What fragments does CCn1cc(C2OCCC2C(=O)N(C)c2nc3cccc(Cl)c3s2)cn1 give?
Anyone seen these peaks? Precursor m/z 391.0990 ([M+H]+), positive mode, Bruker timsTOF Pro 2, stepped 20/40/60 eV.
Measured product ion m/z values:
SMALL (<5%) | 92.050 [C6H6N+] 95.061 [C5H7N2+] 123.056 [C6H7N2O+] 157.983 164.041 [C8H8N2S+] 267.036 [C12H12ClN2OS+]
MEDIUM (5-30%) | 81.045 [C4H5N2+] 97.029 [C5H5O2+] 109.077 [C6H9N2+] 119.061 [C7H7N2+] 123.092 [C7H11N2+] 137.072 [C7H9N2O+] 137.108 [C8H13N2+] 147.092 [C9H11N2+] 165.103 [C9H13N2O+] 183.986 [C10H2NOS+] 295.031 [C13H12ClN2O2S+] 391.100 [C18H20ClN4O2S+]
LARGE (>30%) | 193.098 [C10H13N2O2+] 199.010 [C8H8ClN2S+]
